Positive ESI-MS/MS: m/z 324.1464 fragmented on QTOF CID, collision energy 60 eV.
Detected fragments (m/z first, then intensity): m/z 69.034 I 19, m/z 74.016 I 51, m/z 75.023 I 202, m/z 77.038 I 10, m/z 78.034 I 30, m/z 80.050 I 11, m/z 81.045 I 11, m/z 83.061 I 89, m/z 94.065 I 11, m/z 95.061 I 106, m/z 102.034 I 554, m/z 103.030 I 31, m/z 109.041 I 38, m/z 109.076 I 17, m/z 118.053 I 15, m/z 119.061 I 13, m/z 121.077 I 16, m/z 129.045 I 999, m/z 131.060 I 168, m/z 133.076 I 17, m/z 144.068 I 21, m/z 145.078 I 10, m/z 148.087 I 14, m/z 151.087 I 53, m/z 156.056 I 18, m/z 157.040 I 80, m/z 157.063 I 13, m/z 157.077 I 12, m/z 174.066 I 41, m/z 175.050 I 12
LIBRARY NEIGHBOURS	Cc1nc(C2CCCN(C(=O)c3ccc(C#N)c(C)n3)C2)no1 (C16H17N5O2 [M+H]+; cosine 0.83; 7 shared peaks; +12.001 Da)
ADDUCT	[M+H]+
NEUTRAL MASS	323.1382
CANDIDATE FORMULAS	C17H17N5O2 (+2.8 ppm), C13H22FNO7 (+3.4 ppm), C11H19F2N5O4 (-4.3 ppm), C12H17F4N5O (+6.8 ppm), C12H15F2N9 (-8.4 ppm); 34 CHNOPSFCl formulas within 10 ppm
FORMULA	C17H17N5O2
FRAGMENTS	174.066 C9H8N3O+, 157.040 C9H5N2O+, 151.087 C8H11N2O+, 131.060 C8H7N2+, 129.045 C8H5N2+, 102.034 C7H4N+, 95.061 C5H7N2+, 83.061 C4H7N2+
SMILES	Cn1nccc1C1OCCC1NC(=O)c1ccnc2ccncc12
